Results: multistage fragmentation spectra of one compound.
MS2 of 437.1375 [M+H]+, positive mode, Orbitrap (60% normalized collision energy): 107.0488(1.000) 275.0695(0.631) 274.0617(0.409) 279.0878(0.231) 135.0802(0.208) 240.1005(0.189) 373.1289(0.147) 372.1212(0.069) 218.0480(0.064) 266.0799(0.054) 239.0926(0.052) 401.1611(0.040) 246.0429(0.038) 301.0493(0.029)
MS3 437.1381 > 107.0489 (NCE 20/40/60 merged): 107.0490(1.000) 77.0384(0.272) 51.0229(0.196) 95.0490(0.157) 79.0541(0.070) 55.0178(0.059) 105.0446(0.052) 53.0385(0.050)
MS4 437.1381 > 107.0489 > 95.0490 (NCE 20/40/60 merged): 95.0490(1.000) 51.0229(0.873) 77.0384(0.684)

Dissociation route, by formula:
C23H22ClN4O3+ -(C16H15ClN4O2)-> C7H7O+ -(C)-> C6H7O+
{"formula": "C23H21ClN4O3", "smiles": "CCOc1ccc(CC(=O)Nc2cc(-c3cn4nc(OC)ccc4n3)ccc2Cl)cc1"}
